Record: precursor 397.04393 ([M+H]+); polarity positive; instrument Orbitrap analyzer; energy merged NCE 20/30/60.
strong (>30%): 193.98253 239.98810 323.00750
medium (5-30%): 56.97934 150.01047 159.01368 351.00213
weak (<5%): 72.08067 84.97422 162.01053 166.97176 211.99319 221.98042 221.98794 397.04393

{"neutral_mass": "396.0369", "precursor_ion": "C17H18ClN2O3S2+", "fragments": "351.00213 C15H12ClN2O2S2+, 323.00750 C14H12ClN2OS2+, 193.98253 C9H5ClNS+, 84.97422 C3HOS+, 56.97934 C2HS+", "neutral_losses": "C2H6O (ethanol) to 351.00213; C3H6O2 (C3H6O2 (methyl acetate or propionic acid)) to 323.00750", "formula": "C17H17ClN2O3S2", "rdbe": "10", "groups": "ester, amide, thioether, benzene ring, thiazole, aryl chloride", "smiles": "CCOC(=O)C1CSCCN1C(=O)c1csc(-c2ccccc2Cl)n1"}
